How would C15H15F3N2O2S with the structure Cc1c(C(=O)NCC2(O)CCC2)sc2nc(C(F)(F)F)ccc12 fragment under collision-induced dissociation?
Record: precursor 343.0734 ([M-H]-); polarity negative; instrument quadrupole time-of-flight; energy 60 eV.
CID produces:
- Major, over 30%: 216.0103 / 215.0022 / 196.0038 / 175.9973 / 170.0226
- Moderate, 5 to 30%: 184.0381 / 155.9904
- Minor, up to 5%: 194.9947 / 129.9750
